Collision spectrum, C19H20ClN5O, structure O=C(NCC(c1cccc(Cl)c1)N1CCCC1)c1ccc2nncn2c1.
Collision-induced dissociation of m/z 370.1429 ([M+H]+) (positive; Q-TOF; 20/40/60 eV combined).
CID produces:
#m/z	Abundance [%]	Annotation
72.081	15	C4H10N+
91.029	7
118.040	4	C6H4N3+
119.024	22
146.035	100	C7H4N3O+
174.054	2
299.070	40	C15H12ClN4O+
370.143	23	C19H21ClN5O+
